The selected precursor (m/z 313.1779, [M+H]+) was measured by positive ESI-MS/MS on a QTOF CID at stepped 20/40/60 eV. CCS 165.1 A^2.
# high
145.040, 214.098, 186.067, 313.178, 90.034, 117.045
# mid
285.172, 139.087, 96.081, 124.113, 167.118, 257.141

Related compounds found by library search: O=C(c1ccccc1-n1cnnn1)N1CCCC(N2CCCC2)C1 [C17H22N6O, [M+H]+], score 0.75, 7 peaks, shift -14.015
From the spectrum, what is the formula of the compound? C16H20N6O
Interpreted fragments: 139.087 C7H11N2O+, 96.081 C6H10N+, 90.034 C6H4N+
Molecular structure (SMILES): c1ccc(C(=O)N2CCC(N3CCCC3)C2)c(-n2cnnn2)c1
